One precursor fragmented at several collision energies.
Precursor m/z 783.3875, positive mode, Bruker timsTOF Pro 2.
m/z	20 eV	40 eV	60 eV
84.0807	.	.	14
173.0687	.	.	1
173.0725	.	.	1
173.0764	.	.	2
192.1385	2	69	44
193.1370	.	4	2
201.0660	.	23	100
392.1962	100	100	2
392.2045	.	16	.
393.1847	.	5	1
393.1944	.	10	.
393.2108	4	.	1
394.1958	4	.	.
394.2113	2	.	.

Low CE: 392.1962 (C23H26N3O3+) most intense. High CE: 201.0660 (C11H9N2O2+) most intense.
adduct	[2M+H]+
fragments	392.1962 C23H26N3O3+, 201.0660 C11H9N2O2+, 192.1385 C12H18NO+, 84.0807 C5H10N+
formula	C23H25N3O3
smiles	Cc1ccc(OC2CCN(C(=O)CCc3nc4ccccc4c(=O)[nH]3)CC2)cc1
